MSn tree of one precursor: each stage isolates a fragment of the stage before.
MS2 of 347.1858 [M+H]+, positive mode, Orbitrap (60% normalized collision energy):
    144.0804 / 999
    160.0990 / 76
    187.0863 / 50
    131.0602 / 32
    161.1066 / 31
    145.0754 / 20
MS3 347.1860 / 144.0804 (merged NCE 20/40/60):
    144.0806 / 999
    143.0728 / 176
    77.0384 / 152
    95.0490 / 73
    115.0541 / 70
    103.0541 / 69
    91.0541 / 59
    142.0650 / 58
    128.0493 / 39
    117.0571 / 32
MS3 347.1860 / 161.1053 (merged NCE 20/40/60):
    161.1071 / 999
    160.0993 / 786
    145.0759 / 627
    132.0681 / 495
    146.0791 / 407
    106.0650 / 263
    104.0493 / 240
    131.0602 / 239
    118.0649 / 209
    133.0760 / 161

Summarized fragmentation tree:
C21H23N4O+, minus C11H13N3O gives C10H10N+
Formula	C21H22N4O
Smiles	CCn1cc(NC(=O)NCc2ccc3[nH]c(C)cc3c2)c2ccccc21
